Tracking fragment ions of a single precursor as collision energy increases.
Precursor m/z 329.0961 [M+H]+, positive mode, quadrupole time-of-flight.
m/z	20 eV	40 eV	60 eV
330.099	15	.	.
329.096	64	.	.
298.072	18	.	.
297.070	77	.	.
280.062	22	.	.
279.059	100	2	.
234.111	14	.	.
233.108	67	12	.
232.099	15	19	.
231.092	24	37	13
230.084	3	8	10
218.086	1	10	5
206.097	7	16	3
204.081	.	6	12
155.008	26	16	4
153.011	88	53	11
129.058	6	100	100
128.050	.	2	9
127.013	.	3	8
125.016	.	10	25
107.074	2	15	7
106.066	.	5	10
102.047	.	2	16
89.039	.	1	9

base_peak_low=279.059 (C16H11N2OS+); base_peak_high=129.058 (C9H7N+)
Question: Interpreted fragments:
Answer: 297.070 C16H13N2O2S+; 279.059 C16H11N2OS+; 129.058 C9H7N+; 107.074 C7H9N+; 102.047 C8H6+
Question: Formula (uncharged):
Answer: C17H16N2O3S
Question: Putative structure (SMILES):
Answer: COCc1cccc(NS(=O)(=O)c2cccc3ncccc23)c1
